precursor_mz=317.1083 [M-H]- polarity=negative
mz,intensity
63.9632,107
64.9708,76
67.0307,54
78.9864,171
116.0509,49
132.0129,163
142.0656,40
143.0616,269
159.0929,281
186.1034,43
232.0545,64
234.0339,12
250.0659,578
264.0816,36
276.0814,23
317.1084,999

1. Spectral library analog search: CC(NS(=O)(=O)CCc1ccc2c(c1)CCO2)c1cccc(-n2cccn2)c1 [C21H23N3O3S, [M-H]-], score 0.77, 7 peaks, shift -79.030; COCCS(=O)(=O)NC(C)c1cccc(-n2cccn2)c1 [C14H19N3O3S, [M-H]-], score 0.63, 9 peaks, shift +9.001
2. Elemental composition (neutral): C15H18N4O2S
3. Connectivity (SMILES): CC(NS(=O)(=O)CCCC#N)c1cccc(-n2cccn2)c1
4. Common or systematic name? 3-cyano-N-{1-[3-(1H-pyrazol-1-yl)phenyl]ethyl}propane-1-sulfonamide
5. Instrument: Bruker timsTOF Pro 2
6. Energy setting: stepped 20/40/60 eV
7. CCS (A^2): 176.1
